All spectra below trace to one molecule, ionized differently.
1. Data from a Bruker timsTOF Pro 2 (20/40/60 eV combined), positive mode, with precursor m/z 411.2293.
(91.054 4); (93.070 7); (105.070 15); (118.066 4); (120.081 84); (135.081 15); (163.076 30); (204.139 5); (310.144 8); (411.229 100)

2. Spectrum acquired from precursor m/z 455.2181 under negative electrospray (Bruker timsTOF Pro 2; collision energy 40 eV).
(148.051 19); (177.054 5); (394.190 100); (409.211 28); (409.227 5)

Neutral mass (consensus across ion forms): 410.2220 from 411.2293 as [M+H]+; 410.2199 from 455.2181 as [M+HCOO]-
- Formula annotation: C24H30N2O4
- Which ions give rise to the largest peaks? from the [M+HCOO]- precursor, 409.211 C24H29N2O4-, 394.190 C23H26N2O4-, 177.054 C10H9O3-, 148.051 C9H8O2-
- Translate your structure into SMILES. COc1ccc2c(c1)CC(C(=O)NCc1ccccc1CN1CCC(O)CC1)CO2
